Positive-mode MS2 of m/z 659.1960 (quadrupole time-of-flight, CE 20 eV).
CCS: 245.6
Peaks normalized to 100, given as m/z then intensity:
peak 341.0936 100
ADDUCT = [2M+Na]+
FORMULA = C16H18N2O3S
PRECURSOR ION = C32H36N4NaO6S2+
